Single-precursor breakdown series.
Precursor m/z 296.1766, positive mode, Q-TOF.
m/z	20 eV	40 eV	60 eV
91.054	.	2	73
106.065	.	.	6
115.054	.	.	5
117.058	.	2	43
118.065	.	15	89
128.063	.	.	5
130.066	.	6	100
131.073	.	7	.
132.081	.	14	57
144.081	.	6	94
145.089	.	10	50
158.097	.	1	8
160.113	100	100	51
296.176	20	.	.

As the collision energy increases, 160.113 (C11H14N+) gives way to 130.066 (C9H8N+) as the dominant ion.
- Precursor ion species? [M+H]+
- Identify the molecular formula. C18H21N3O
- Suggested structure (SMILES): O=C(CN1CCCCc2ccccc21)NCc1ccccn1
